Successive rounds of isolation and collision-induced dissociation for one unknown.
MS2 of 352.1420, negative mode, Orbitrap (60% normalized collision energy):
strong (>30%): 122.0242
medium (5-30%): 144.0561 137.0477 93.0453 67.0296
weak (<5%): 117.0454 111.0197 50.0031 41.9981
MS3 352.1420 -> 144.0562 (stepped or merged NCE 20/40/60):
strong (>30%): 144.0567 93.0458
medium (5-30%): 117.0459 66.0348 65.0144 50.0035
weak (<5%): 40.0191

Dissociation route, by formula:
C18H18N5O3- -(C10H12N2O3)-> C8H6N3-
adduct: [M-H]-
formula: C18H19N5O3
smiles: COc1ccc(OC)c(NC(=O)NCc2cccnc2-n2ccnc2)c1
